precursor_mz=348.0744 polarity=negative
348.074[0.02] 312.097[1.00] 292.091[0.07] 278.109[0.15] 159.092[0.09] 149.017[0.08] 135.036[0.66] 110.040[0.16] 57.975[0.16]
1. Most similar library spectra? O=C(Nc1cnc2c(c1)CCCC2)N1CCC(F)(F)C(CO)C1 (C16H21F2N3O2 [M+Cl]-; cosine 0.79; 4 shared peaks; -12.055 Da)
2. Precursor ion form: [M+Cl]-
3. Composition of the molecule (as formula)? C17H16FN3S
4. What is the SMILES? Fc1ccccc1NC(=S)NCCc1c[nH]c2ccccc12
5. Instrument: Orbitrap ID-X
6. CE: stepped or merged NCE 15/20/60
